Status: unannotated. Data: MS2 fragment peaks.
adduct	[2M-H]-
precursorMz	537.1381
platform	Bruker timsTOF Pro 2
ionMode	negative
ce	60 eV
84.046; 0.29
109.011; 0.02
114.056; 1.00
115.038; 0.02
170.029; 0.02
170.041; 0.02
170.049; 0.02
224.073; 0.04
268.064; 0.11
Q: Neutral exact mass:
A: 269.0722
Q: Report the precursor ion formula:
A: C24H29N2O8S2-
Q: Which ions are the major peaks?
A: 268.064 C12H14NO4S-, 114.056 C5H8NO2-, 84.046 C4H6NO-
Q: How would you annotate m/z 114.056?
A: C5H8NO2-
Q: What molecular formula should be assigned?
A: C12H15NO4S
Q: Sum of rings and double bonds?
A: 6
Q: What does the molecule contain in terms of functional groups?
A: carboxylic acid; amide; thiophene
Q: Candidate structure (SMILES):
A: O=C(O)CC(NC(=O)C1CCOC1)c1cccs1
